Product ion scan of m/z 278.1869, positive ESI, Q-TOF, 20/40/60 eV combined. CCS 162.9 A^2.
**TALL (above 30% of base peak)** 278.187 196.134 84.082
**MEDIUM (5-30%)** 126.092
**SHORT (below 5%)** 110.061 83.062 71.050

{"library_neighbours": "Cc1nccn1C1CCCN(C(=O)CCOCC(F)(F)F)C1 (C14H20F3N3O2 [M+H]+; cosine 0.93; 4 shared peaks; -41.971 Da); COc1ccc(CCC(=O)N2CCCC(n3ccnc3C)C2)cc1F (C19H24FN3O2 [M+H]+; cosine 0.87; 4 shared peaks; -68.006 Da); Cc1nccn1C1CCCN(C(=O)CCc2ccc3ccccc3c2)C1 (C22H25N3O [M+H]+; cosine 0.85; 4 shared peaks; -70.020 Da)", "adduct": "[M+H]+", "formula": "C15H23N3O2", "smiles": "Cc1nccn1C1CCCN(C(=O)CC2CCCO2)C1", "name": "1-[3-(2-methyl-1H-imidazol-1-yl)piperidin-1-yl]-2-(oxolan-2-yl)ethan-1-one"}
